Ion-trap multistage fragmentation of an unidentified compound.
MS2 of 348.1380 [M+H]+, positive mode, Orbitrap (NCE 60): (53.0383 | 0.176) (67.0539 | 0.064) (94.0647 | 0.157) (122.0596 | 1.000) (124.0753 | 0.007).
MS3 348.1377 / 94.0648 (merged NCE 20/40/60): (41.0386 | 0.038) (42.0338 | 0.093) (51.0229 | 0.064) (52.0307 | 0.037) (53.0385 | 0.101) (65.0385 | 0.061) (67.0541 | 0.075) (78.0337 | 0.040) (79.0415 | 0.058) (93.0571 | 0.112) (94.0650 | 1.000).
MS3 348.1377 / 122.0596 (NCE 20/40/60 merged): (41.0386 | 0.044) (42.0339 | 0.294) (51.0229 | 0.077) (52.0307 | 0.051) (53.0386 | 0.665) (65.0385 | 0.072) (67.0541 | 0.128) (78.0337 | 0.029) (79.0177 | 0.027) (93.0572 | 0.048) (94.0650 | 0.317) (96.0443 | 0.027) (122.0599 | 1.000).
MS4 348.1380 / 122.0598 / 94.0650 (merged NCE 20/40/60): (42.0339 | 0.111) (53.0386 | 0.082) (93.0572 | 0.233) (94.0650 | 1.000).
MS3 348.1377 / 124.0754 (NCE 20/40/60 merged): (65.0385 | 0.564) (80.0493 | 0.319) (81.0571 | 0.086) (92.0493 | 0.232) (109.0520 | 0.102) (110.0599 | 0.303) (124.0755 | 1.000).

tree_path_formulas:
C17H22N3O3S+, minus C11H14N2O3S gives C6H8N+
C17H22N3O3S+, minus C10H14N2O2S gives C7H8NO+, minus CO gives C6H8N+
C17H22N3O3S+, minus C10H12N2O2S gives C7H10NO+
Question: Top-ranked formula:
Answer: C17H21N3O3S
Question: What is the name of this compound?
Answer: N-{1-[(6-METHOXYPYRIDIN-3-YL)METHYL]PYRROLIDIN-3-YL}BENZENESULFONAMIDE
Question: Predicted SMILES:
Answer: COc1ccc(CN2CCC(NS(=O)(=O)c3ccccc3)C2)cn1
